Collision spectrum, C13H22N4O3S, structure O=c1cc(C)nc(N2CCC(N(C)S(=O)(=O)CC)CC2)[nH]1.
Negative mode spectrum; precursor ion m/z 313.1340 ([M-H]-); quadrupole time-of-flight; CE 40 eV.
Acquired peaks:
92.9888 / 5; 93.9971 / 100; 107.0616 / 19; 122.0279 / 89; 124.0508 / 9; 136.0514 / 36; 138.0671 / 11; 152.0824 / 12; 190.0984 / 32; 205.1088 / 9; 221.1411 / 28; 313.1338 / 9
CCS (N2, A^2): 180.3
